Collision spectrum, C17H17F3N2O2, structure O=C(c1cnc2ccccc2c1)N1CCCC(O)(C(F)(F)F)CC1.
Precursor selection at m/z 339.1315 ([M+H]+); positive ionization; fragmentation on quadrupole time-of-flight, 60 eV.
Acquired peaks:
# mz	Height
77.039	8.1
101.040	3.7
102.047	2.4
103.055	21.1
128.050	62.3
130.066	100.0
158.061	46.2
